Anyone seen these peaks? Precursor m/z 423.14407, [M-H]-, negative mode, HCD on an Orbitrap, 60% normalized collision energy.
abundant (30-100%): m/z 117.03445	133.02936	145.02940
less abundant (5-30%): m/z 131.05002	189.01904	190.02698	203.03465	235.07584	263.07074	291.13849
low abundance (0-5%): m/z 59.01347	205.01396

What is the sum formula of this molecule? C24H24O7. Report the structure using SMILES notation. COC(=O)C1(Cc2ccc(O)c(CC=C(C)C)c2)OC(=O)C(O)=C1c1ccc(O)cc1. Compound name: butyrolactone i.
